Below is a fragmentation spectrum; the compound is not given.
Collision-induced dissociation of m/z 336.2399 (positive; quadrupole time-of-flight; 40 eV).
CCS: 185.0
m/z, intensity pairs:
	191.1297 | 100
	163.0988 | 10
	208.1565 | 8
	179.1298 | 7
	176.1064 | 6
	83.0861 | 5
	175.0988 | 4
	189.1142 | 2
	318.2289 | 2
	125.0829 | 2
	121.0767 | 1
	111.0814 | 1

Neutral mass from [M+H]+: 336.2399 - 1.0073 = 335.2326 Da.
Within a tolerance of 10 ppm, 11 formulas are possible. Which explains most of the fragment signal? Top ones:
C17H29N5O2 +1.5 ppm, 100%
C14H30FN5O3 -1.9 ppm, 96%
C15H34N3O3P -3.4 ppm, 95%
Given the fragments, C17H29N5O2 is the most plausible formula (+1.5 ppm; RDBE 6).
So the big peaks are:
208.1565 C10H18N5+, loss of C7H12O2
191.1297 C10H15N4+, loss of C7H15NO2
179.1298 C9H15N4+, loss of C8H15NO2
176.1064 C11H14NO+, loss of C6H16N4O
175.0988 C9H11N4+, loss of C8H19NO2
163.0988 C8H11N4+, loss of C9H19NO2
83.0861 C6H11+, loss of C11H19N5O2
Structural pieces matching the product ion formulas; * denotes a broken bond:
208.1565 *NCC1CC(c2nnc(N(C)C)[nH]2)CC1*
191.1297 *CC1CC(c2nnc(N(C)C)[nH]2)CC1*
179.1298 *C1CC(c2nnc(N(C)C)[nH]2)CC1*
175.0988 *C1CC(c2nnc(N(C)C)[nH]2)CC1*
Confirmed: CN(C)c1nnc(C2CC(O)C(CNC(=O)C3CC(C)(C)C3)C2)[nH]1 (C17H29N5O2).
Stereo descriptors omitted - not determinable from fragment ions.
